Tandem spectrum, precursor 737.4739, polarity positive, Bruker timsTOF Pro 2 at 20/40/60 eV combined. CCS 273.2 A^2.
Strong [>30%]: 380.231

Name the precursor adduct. [2M+Na]+
What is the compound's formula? C21H31N3O2
Interpreted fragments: 380.231 C21H31N3NaO2+
